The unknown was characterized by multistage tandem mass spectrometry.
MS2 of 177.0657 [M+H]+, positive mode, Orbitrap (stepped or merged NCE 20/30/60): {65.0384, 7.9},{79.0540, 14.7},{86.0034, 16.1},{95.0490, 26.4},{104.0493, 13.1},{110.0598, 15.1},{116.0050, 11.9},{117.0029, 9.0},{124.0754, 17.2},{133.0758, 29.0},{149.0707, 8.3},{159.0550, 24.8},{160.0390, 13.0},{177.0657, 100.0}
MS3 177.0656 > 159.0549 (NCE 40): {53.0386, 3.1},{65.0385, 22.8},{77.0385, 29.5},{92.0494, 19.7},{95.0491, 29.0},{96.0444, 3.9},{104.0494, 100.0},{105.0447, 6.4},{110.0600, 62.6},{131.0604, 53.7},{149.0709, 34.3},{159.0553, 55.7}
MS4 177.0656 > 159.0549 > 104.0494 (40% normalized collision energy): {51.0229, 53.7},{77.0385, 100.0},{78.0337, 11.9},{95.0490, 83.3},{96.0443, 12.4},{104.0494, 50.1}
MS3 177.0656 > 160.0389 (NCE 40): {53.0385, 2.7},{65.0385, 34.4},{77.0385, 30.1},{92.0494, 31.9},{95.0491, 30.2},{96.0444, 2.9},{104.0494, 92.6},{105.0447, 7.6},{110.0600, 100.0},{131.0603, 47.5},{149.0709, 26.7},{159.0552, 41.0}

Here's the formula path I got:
C9H9N2O2+ -(H2O)-> C9H7N2O+ -(C2HNO)-> C7H6N+
C9H9N2O2+ -(H3N)-> C9H6NO2+
Q: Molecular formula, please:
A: C9H8N2O2
Q: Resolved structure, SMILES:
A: Cc1ccn2ncc(C(=O)O)c2c1
